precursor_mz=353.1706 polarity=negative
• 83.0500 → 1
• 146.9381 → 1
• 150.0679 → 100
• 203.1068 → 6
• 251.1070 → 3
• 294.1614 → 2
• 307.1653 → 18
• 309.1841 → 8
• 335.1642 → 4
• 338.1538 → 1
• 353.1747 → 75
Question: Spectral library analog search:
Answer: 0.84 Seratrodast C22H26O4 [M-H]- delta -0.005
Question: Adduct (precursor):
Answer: [M+HCOO]-
Question: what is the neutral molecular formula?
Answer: C16H24N2O4
Question: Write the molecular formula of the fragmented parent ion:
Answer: C17H25N2O6-
Question: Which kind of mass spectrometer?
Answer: Orbitrap ID-X
Question: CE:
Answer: NCE 20%
